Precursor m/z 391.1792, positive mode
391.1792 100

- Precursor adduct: [M+H]+
- Which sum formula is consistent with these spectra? C19H26N4O3S
- How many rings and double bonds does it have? 9
- Which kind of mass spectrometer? Orbitrap ID-X
- CE: NCE 20
